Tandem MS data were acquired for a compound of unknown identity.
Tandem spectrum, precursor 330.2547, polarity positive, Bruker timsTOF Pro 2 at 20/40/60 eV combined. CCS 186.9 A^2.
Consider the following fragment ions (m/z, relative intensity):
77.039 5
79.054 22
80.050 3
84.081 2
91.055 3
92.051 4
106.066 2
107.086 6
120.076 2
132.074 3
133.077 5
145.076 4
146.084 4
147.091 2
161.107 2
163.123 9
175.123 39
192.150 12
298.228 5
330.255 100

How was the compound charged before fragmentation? [M+H]+. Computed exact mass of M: 329.2467. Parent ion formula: C20H32N3O+. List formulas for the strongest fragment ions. 192.150 C11H18N3+; 175.123 C11H15N2+; 79.054 C6H7+. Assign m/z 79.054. C6H7+. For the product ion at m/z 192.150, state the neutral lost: C9H14O. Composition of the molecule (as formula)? C20H31N3O. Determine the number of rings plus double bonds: 7. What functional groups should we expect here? methoxy; secondary amine; aniline nitrogen; pyridine; piperidine. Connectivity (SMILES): N1(c2ccc(CNC3CC4CC(OC)CC4C3)cn2)CCCCC1. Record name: (3aR,5S,6aS)-5-methoxy-N-{[6-(piperidin-1-yl)pyridin-3-yl]methyl}-octahydropentalen-2-amine.
